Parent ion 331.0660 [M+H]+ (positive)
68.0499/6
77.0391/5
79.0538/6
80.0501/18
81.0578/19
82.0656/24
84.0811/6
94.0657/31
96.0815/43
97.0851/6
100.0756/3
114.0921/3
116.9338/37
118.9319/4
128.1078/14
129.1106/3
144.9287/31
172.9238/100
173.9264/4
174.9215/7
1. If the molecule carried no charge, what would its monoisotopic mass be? 330.0579
2. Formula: C13H19BrN2O3
3. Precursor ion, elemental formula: C13H20BrN2O3+
4. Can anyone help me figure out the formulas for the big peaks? 172.9238 C5H2BrO2+; 144.9287 C4H2BrO+; 116.9338 C3H2Br+; 96.0815 C6H10N+; 94.0657 C6H8N+
5. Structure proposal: C(=O)(c1coc(Br)c1)N(C)CC1CC(OC)CN1C
6. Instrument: Bruker timsTOF Pro 2
7. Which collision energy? 60 eV
8. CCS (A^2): 165.7
